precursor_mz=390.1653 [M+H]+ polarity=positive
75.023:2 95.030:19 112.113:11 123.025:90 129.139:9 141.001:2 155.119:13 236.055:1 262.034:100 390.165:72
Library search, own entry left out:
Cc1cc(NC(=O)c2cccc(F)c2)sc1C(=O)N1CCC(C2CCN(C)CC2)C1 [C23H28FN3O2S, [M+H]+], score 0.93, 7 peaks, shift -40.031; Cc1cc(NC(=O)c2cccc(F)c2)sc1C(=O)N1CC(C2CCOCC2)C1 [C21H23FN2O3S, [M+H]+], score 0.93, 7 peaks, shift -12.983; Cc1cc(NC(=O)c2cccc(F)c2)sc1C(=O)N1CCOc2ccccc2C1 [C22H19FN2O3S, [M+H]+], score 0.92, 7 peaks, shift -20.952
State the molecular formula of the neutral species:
C20H24FN3O2S
Deduce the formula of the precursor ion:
C20H25FN3O2S+
Number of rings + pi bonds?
10
Proposed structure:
Cc1cc(NC(=O)c2cccc(F)c2)sc1C(=O)NCCC1CCCNC1
MS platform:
Bruker timsTOF Pro 2
Which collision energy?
stepped 20/40/60 eV
CCS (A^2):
204.9
